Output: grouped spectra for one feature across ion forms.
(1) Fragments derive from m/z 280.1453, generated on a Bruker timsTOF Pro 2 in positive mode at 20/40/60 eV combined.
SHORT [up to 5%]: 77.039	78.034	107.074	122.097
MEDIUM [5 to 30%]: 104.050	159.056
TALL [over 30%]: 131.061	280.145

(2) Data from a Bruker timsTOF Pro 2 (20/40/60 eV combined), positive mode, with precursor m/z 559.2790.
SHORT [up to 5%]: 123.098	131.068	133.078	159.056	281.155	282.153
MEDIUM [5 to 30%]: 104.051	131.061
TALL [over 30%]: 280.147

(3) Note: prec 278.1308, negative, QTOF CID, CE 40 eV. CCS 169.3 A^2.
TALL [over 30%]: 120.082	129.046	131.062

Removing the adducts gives 279.1380 from 280.1453 as [M+H]+; 279.1359 from 559.2790 as [2M+H]+; 279.1381 from 278.1308 as [M-H]-.
Formula	C17H17N3O
Fragments	from the [M-H]- precursor, 131.062 C8H7N2-, 129.046 C8H5N2-, 120.082 C8H10N-
Smiles	Cc1ccc(C)c(NC(=O)Cc2c[nH]c3ncccc23)c1
